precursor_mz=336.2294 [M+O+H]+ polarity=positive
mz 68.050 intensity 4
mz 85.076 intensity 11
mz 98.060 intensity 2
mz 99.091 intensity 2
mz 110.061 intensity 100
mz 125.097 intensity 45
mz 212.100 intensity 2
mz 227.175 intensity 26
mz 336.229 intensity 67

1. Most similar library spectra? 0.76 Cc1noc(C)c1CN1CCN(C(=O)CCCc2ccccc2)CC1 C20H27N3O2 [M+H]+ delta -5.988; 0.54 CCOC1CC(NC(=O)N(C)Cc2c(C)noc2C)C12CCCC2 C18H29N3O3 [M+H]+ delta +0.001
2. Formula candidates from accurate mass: C15H30FN3O3 (+0.3 ppm), C18H29N3O2 (+3.9 ppm), C13H30ClN7 (+6.5 ppm), C13H27F2N7 (-7.5 ppm), C23H29N (-8.7 ppm); 10 CHNOPSFCl formulas within 10 ppm
3. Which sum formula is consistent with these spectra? C18H29N3O2
4. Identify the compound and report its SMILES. n1c(CN2CCN(C(=O)C3C(C)(C)C3(C)C)CC2)oc(C)c1C
5. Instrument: Bruker timsTOF Pro 2
6. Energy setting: 20/40/60 eV combined
7. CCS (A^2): 189.3
